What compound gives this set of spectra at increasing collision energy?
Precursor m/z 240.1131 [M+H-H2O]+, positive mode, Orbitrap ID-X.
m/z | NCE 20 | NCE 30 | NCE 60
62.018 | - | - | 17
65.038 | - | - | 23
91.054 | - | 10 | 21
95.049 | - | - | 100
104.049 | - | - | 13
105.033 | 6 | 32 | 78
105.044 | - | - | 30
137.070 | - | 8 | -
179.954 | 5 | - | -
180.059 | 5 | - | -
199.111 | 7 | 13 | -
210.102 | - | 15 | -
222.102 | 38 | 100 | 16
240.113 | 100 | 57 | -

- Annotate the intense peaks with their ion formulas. 222.102 C14H12N3+; 210.102 C13H12N3+; 105.044 C6H5N2+; 105.033 C7H5O+; 104.049 C7H6N+
- Formula: C14H15N3O2
- Tentative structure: O=C(Nc1cc(C2CCCO2)n[nH]1)c1ccccc1
